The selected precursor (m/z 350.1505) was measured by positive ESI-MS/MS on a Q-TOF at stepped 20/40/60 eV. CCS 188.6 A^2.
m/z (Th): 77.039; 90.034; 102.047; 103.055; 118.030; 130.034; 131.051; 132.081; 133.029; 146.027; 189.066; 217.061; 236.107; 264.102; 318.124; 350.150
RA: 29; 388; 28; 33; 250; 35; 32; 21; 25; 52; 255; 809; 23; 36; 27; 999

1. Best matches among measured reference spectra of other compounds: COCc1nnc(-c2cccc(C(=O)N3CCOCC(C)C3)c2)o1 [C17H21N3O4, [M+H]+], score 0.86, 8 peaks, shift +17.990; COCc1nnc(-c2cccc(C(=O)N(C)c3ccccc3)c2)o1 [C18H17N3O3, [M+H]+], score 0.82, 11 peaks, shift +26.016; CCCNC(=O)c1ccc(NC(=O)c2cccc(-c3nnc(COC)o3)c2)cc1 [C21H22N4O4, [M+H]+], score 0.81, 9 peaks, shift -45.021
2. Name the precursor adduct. [M+H]+
3. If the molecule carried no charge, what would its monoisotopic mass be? 349.1426
4. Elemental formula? C20H19N3O3
5. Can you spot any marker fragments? 77.039 = phenyl
6. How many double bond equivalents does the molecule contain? 13
7. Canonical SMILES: COCc1nnc(-c2cccc(C(=O)N3CCc4ccc(C)cc43)c2)o1
